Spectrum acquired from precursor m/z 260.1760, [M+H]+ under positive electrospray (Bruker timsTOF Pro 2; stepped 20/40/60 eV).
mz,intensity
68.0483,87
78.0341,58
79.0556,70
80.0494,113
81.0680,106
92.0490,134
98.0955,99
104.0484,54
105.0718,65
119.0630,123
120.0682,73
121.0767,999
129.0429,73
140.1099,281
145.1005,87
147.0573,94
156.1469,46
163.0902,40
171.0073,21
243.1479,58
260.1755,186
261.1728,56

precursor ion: C15H22N3O+
fragments: 147.0573 C8H7N2O+; 121.0767 C7H9N2+; 120.0682 C7H8N2+; 98.0955 C6H12N+; 92.0490 C6H6N+; 81.0680 C6H9+; 80.0494 C5H6N+; 68.0483 C4H6N+
formula: C15H21N3O
groups: amide, primary amine, pyridine
smiles: N1(C(=O)CC2CCCCC2N)CCc2ccncc21
